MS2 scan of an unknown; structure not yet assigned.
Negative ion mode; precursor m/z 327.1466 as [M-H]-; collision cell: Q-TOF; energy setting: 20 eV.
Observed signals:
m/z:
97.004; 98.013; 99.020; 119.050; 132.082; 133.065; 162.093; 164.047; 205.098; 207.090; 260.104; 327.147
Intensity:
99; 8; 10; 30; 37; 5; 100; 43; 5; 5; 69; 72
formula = C17H20N4O3
smiles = O=C(NCc1nc(C2CC2)no1)N1CCOC(c2ccccc2)C1
